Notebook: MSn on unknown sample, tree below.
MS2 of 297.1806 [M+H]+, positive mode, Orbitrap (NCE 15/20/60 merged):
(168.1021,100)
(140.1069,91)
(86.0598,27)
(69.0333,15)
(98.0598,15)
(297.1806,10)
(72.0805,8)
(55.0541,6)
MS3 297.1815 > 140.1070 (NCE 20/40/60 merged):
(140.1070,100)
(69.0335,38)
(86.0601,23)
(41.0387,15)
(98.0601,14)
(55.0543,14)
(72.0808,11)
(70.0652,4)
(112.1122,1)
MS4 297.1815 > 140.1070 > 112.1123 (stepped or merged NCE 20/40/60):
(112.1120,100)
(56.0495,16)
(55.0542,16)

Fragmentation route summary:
C15H25N2O4+ -(C7H11NO3)-> C8H14NO+ -(CO)-> C7H14N+
FORMULA	C15H24N2O4
SMILES	CC(C)C(C(=O)N1CC2COCC(C1)O2)N1CCCC1=O
